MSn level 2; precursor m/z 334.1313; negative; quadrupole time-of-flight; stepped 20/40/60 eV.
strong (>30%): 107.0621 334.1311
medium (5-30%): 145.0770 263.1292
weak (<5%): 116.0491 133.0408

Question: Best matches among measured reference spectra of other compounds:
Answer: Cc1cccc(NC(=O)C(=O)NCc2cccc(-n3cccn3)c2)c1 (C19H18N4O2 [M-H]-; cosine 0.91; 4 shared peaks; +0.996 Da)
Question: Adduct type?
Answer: [M-H]-
Question: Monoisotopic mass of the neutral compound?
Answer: 335.1382
Question: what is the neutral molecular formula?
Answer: C18H17N5O2
Question: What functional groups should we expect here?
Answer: amide, benzene ring, pyridine, pyrazole
Question: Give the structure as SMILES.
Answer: Cc1ccncc1NC(=O)C(=O)NCc1cccc(-n2cccn2)c1
